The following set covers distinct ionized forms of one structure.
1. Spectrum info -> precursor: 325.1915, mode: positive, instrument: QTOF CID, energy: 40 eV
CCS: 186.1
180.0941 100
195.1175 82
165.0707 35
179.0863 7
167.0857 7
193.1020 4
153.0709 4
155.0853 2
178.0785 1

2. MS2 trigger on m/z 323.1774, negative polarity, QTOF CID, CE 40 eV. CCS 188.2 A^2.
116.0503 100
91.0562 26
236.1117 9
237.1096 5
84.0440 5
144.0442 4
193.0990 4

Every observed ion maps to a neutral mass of 324.1842 from 325.1915 as [M+H]+, 324.1847 from 323.1774 as [M-H]-.
Formula: C20H24N2O2
Fragments: from the [M-H]- precursor, 144.0442 C9H6NO-, 116.0503 C8H6N-, 91.0562 C7H7-, 84.0440 C4H6NO-
Smiles: Cc1cccc(C(NC(=O)N2CCC2CO)c2cccc(C)c2)c1
